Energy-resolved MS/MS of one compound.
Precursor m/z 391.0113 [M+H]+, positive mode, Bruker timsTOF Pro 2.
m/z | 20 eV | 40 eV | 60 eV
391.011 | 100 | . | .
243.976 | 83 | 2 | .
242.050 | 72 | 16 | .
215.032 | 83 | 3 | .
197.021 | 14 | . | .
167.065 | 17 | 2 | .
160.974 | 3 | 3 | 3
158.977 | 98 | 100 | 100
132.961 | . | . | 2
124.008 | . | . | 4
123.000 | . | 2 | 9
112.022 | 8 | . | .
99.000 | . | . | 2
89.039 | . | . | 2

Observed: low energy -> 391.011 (C15H17Cl2N2O2S2+) base peak; high energy -> 158.977 (C7H5Cl2+) base peak.
FRAGMENTS: 243.976 C10H8Cl2NS+; 167.065 C8H11N2S+; 158.977 C7H5Cl2+
FORMULA: C15H16Cl2N2O2S2
SMILES: Clc1cccc(Cl)c1CS(=O)(=O)N1CCCCC1c1nccs1
